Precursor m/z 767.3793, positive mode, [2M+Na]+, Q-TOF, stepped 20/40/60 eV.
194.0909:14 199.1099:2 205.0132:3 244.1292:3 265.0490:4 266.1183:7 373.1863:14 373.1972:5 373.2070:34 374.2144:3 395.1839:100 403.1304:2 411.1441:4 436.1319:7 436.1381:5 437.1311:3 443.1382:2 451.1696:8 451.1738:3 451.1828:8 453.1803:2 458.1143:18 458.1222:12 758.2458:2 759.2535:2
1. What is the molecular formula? C20H25FN4O2
2. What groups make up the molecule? urea, benzene ring, pyrrolidine, pyrazole, aryl fluoride
3. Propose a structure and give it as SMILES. Cn1nc(C2CCCO2)cc1NC(=O)N1CCCC1Cc1cccc(F)c1
